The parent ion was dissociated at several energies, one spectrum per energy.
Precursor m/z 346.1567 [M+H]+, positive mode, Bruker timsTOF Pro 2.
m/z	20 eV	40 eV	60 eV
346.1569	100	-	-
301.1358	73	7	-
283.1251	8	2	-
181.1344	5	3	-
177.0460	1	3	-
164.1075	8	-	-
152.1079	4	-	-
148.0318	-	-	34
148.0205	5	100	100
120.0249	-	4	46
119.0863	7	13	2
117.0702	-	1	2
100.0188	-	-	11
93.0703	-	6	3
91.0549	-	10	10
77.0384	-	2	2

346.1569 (C18H21FN3O3+) dominates at low energy and 148.0205 (C8H3FNO+) at high energy.
Question: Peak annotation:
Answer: 301.1358 C17H18FN2O2+, 148.0205 C8H3FNO+, 120.0249 C7H3FN+
Question: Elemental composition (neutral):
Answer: C18H20FN3O3
Question: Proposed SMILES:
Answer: N#Cc1cc(C(=O)N2CCC(C3CCC(C(N)=O)O3)CC2)ccc1F
Question: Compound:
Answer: (2R,5S)-5-[1-(3-cyano-4-fluorobenzoyl)piperidin-4-yl]oxolane-2-carboxamide
